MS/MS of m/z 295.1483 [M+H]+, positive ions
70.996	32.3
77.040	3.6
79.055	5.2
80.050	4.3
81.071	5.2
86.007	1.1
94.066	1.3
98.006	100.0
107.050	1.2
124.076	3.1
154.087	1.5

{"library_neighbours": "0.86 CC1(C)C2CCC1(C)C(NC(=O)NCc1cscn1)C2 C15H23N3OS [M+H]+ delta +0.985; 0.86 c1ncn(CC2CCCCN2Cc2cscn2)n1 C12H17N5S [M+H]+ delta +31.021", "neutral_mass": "294.1402", "formula": "C15H22N2O2S", "fragments": "98.006 C4H4NS+; 81.071 C6H9+; 79.055 C6H7+", "groups": "ester; tertiary amine; pyrrolidine; thiazole", "smiles": "CC(C)(C)OC(=O)C1CC2CCC1N2Cc1cscn1", "instrument": "Bruker timsTOF Pro 2", "collision_energy": "60 eV", "ccs": "169.9"}
